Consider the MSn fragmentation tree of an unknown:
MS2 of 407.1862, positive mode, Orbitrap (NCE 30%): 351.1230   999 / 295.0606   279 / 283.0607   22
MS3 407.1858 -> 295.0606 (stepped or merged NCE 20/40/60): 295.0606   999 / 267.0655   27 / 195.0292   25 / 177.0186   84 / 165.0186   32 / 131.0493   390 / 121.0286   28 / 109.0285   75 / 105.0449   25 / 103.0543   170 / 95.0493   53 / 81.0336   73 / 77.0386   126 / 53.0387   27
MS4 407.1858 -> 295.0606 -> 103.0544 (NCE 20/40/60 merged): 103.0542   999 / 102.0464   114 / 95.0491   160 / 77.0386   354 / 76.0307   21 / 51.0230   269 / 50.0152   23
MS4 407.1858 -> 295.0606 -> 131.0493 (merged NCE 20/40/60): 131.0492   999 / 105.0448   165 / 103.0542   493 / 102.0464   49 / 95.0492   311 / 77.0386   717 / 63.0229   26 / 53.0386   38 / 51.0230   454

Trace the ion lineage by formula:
C25H27O5+ -(C8H16)-> C17H11O5+
{"adduct": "[M+H]+", "formula": "C25H26O5", "np_class": "Shikimates and Phenylpropanoids / Isoflavonoids", "name": "isolupalbigenin", "smiles": "CC(C)=CCc1cc(-c2coc3c(CC=C(C)C)c(O)cc(O)c3c2=O)ccc1O", "reported_from": "Lupinus luteus, Ulex parviflorus, Ulex airensis, among others"}
